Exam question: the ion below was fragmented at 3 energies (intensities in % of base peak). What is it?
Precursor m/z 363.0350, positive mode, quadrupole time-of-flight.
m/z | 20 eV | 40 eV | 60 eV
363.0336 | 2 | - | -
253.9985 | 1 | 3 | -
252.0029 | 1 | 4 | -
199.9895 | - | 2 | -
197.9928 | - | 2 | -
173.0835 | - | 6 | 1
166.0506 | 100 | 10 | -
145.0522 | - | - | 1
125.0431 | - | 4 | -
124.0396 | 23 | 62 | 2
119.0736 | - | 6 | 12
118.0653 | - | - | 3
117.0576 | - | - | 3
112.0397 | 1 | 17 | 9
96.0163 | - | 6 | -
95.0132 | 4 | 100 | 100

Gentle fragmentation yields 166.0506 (C8H8NO3+) as the main ion, while stronger fragmentation makes 95.0132 (C5H3O2+) the main ion.
Adduct: [M+H]+. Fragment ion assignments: 166.0506 C8H8NO3+, 124.0396 C6H6NO2+, 119.0736 C8H9N+, 112.0397 C5H6NO2+, 95.0132 C5H3O2+. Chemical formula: C16H15BrN2O3. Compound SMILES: O=C(NCCC(=O)N1CCc2cc(Br)ccc21)c1ccco1.
